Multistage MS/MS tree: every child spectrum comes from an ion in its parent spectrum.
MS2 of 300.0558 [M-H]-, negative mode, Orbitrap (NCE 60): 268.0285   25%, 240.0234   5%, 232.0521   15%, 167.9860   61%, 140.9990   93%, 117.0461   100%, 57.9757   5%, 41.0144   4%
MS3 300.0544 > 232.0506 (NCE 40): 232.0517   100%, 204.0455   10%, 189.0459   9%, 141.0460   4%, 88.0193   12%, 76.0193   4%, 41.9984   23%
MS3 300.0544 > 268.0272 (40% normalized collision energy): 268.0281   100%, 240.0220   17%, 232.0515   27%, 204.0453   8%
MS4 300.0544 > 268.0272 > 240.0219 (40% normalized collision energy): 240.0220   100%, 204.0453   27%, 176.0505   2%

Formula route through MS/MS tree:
C15H11ClN3O2- -(CH5ClO)-> C14H6N3O-
C15H11ClN3O2- -(CH4O)-> C14H7ClN3O- -(N2)-> C14H7ClNO-
So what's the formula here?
C15H12ClN3O2
Structural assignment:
COc1ccc(Cl)cc1NC(=O)c1n[nH]c2ccccc12
Compound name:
N-(5-chloro-2-methoxyphenyl)-1H-indazole-3-carboxamide
